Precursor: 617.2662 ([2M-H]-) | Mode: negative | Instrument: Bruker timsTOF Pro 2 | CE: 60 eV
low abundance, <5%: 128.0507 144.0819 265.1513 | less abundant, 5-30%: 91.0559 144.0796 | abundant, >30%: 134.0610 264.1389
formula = C19H19NO3
smiles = CC1Cc2ccccc2CN1C(=O)c1cccc(CC(=O)O)c1
